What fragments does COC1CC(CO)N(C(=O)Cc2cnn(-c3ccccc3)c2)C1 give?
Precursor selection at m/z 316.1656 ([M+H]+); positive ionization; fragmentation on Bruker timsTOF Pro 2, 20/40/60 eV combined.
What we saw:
dominant: [132.103 [C6H14NO2+], 157.077 [C10H9N2+], 316.166 [C17H22N3O3+]]
intermediate: [82.066 [C5H8N+], 114.092 [C6H12NO+], 128.051 [C9H6N+], 130.067, 298.156 [C17H20N3O2+]]
Ion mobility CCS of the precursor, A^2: 179.6
